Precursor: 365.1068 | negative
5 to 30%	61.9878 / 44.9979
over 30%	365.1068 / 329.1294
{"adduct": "[M+Cl]-", "neutral_mass": "330.1380", "formula": "C18H19FN2O3", "precursor_ion": "C18H19ClFN2O3-", "fragments": "329.1294 C18H18FN2O3-", "smiles": "c1(CC(CO)CNC(=O)C2Cc3cc(F)ccc3O2)cccnc1", "instrument": "Orbitrap ID-X", "collision_energy": "15% (normalized)"}
